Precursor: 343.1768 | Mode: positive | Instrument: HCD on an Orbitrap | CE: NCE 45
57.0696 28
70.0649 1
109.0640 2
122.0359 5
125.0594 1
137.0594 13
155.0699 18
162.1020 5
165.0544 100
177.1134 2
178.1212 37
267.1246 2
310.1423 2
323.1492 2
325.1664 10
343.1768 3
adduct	[M+H]+
candidate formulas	C10H24ClFN8O2 (+0.1 ppm), C18H22N4O3 (+1.0 ppm), C11H28ClN6O2P (-1.4 ppm), C14H26F3N2O2P (+3.3 ppm), C15H29ClF2N2S (-3.7 ppm); 25 CHNOPSFCl formulas within 5 ppm
formula	C18H22N4O3
groups	amide; methoxy; benzene ring; pyrrolidine; pyrimidine
smiles	COc1cc(OC)cc(C(=O)NCc2ccnc(N3CCCC3)n2)c1
